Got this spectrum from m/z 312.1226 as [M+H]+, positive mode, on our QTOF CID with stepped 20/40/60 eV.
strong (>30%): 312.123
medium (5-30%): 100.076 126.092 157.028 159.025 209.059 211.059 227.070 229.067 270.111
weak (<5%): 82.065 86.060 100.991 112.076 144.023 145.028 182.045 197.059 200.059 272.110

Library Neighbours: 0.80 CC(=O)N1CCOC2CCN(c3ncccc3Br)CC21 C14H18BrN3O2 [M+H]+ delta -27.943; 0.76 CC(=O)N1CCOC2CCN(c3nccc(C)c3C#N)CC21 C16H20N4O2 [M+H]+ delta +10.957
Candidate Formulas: C13H18ClN5O2 (+1.4 ppm), C12H26NO2PS2 (+3.4 ppm), C14H13N7O2 (+7.2 ppm); 41 CHNOPSFCl formulas within 10 ppm
Formula: C13H18ClN5O2
Fragments: 270.111 C11H17ClN5O+; 227.070 C9H12ClN4O+; 209.059 C9H10ClN4+; 197.059 C8H10ClN4+; 126.092 C7H12NO+; 112.076 C6H10NO+; 100.076 C5H10NO+; 86.060 C4H8NO+
Smiles: CC(=O)N1CCOC2CCN(c3ncnc(N)c3Cl)CC21
